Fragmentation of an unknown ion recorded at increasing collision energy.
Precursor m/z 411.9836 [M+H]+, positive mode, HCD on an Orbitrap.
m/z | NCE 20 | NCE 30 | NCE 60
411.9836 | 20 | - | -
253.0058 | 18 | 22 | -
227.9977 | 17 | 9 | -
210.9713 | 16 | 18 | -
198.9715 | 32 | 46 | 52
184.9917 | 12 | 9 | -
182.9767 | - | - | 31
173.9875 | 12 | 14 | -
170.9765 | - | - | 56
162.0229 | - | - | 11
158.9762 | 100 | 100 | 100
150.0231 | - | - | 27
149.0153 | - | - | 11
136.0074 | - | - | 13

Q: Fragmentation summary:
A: 253.0058 C12H9Cl2NO+, 227.9977 C10H8Cl2NO+, 210.9713 C10H5Cl2O+, 198.9715 C9H5Cl2O+, 184.9917 C9H7Cl2+, 182.9767 C9H5Cl2+, 170.9765 C8H5Cl2+, 162.0229 C10H7Cl+
Q: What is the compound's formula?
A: C19H13Cl4NO
Q: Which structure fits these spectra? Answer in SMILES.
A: Clc1cc(C=C2CNCC(=Cc3ccc(Cl)c(Cl)c3)C2=O)ccc1Cl
